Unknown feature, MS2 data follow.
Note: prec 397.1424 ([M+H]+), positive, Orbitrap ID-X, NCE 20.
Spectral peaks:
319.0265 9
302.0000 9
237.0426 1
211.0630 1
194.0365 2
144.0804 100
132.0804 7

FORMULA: C21H21ClN4O2
SMILES: Cc1cc2cc(CNC(=O)NC3CC(=O)N(c4ccc(Cl)cc4)C3)ccc2[nH]1
